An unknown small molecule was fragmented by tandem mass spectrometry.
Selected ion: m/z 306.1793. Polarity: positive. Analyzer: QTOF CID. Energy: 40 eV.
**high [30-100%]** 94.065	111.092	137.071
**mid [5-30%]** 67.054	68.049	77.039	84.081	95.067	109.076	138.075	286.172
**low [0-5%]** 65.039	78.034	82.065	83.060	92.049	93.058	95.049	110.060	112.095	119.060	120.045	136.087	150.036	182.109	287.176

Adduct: [M+H]+
Formula: C14H22F3N3O
Smiles: CC(C)(C)CC(NC(=O)N1CCC(C#N)CC1)C(F)(F)F
